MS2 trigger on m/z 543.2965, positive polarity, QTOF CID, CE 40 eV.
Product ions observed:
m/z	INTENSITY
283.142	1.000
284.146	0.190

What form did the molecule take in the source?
[2M+Na]+
What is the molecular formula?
C15H20N2O2
Annotated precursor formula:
C30H40N4NaO4+
Note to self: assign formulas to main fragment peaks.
283.142 C15H20N2NaO2+
Structural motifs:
amide; lactam; benzene ring
Exam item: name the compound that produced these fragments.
2-(2-oxopyrrolidin-1-yl)-N-[4-(propan-2-yl)phenyl]acetamide
Propose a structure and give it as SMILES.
CC(C)c1ccc(NC(=O)CN2CCCC2=O)cc1
